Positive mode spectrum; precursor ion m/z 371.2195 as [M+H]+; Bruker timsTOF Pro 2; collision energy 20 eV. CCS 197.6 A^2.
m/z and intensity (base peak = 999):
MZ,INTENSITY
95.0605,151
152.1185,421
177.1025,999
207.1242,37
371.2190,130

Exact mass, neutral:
370.2117
Which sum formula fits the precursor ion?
C19H27N6O2+
Major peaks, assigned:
207.1242 C10H15N4O+; 177.1025 C10H13N2O+; 152.1185 C8H14N3+; 95.0605 C5H7N2+
The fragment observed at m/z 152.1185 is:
C8H14N3+
m/z 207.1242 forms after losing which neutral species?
C9H12N2O
Formula:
C19H26N6O2
Sum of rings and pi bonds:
10
Annotated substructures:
aniline nitrogen, urea, pyridine, morpholine, imidazole
Top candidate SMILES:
Cn1ccnc1CN(C(=O)NCc1ccc(N2CCOCC2)nc1)C1CC1
